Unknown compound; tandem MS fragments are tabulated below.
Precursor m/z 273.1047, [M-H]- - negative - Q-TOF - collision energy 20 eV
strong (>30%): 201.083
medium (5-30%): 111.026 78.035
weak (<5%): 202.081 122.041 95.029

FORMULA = C15H15FN2O2
SMILES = CC(Oc1ccc(F)cc1)C(=O)NCc1ccncc1
